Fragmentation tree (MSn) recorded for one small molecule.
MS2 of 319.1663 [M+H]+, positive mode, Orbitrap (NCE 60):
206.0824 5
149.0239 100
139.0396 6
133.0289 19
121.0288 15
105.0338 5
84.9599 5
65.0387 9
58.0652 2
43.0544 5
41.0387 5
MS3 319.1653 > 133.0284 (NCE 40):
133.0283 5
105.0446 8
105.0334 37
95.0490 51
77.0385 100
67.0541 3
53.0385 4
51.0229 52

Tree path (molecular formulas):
C17H23N2O4+ -(C9H18N2O2)-> C8H5O2+
- Which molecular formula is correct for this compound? C17H22N2O4
- Structure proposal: CC(C)C(=O)N1CCCN(C(=O)c2cccc(C(=O)O)c2)CC1
